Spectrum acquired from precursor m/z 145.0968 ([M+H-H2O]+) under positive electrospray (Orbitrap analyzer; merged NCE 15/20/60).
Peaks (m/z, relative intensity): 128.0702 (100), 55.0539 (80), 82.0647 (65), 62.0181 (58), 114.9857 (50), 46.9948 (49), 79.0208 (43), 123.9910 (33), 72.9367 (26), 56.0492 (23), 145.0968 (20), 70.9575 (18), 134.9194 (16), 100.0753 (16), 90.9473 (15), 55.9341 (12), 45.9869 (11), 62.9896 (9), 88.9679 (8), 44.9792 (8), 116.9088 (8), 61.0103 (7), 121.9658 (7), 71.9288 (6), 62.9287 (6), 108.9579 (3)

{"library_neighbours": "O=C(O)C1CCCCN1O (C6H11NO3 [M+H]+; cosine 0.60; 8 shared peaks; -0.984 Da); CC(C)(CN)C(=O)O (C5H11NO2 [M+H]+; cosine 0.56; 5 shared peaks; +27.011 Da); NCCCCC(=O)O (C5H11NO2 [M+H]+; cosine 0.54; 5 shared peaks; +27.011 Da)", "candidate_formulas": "C6H14N2O3 (-2.2 ppm)", "formula": "C6H14N2O3", "class": "Carboxylic acids and derivatives", "smiles": "NCC(O)CCC(N)C(=O)O", "name": "5-hydroxylysine"}
